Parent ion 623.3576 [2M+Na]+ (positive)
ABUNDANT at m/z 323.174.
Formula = C18H24N2O2
Fragments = 323.174 C18H24N2NaO2+
Instrument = Bruker timsTOF Pro 2
Collision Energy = 20 eV
Ccs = 246.9
